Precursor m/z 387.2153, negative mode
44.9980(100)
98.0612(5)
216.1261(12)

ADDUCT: [M+HCOO]-
NEUTRAL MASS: 342.2168
CANDIDATE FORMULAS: C18H26N6O (+0.8 ppm), C16H31N4O2P (-4.0 ppm), C13H26F4N6 (+4.6 ppm), C17H30N2O5 (+4.7 ppm); 13 CHNOPSFCl formulas within 5 ppm
FORMULA: C18H26N6O
PRECURSOR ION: C19H27N6O3-
SMILES: C(=O)(C1CCC1)N1CCN(c2cc(CCC)n3c(C)nnc3n2)CC1
NAME: 1-CYCLOBUTANECARBONYL-4-{3-METHYL-5-PROPYL-[1,2,4]TRIAZOLO[4,3-A]PYRIMIDIN-7-YL}PIPERAZINE
INSTRUMENT: Orbitrap ID-X
COLLISION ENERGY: 60% (normalized)
